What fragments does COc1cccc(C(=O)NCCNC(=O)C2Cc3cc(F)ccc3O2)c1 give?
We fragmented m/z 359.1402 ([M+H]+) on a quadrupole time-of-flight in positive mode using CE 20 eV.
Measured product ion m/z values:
m/z	Intensity	ion
135.045	1.00
207.094	0.58	C11H12FN2O+
359.141	0.31	C19H20FN2O4+
208.078	0.16	C11H11FNO2+
178.087	0.11	C10H12NO2+
341.131	0.05	C19H18FN2O3+
177.103	0.04	C10H13N2O+
107.050	0.03
CCS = 190.9
